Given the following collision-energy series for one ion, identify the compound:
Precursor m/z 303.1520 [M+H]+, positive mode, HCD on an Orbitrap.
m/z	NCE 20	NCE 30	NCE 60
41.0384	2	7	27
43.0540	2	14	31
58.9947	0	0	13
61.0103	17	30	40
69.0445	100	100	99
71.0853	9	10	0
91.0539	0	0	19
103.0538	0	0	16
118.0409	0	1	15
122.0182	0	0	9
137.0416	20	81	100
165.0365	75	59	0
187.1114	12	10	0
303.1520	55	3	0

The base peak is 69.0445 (C3H5N2+) when the collision energy is low and 137.0416 (C8H9S+) when it is high.
Fragments: 187.1114 C13H15O+; 165.0365 C9H9OS+; 137.0416 C8H9S+; 118.0409 C8H6O+; 103.0538 C8H7+; 91.0539 C7H7+; 71.0853 C5H11+; 69.0445 C3H5N2+
Formula: C17H22N2OS
Smiles: CCCCCOc1ccccc1C(=CSC)n1ccnc1
Name: Neticonazole
